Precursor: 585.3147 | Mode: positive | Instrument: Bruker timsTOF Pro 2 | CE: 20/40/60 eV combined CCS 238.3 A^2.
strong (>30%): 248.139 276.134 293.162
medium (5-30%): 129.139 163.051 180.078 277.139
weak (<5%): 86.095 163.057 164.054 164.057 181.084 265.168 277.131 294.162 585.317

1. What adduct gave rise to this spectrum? [2M+H]+
2. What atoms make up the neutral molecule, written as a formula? C14H20N4O3
3. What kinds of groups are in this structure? amide, lactam, piperazine
4. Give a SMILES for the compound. c1c(C(N)=O)c[nH]c1C(=O)N1CCNC(=O)C1CC(C)C
